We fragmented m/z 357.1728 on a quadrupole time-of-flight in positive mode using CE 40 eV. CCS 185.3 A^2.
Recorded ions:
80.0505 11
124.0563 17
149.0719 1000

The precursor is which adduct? [M+H]+. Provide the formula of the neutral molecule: C19H21FN4O2. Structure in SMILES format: CN(C(=O)c1cc(C2CC2)n(C)n1)C1CCN(c2ccccc2F)C1=O.
